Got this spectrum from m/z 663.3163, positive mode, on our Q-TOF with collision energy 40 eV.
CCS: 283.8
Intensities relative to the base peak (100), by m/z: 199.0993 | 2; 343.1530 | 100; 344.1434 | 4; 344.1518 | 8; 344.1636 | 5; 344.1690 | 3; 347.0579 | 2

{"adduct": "[2M+Na]+", "formula": "C19H20N4O", "smiles": "Cc1cc(NC2CCC(O)CC2)n2c(nc3ccccc32)c1C#N"}
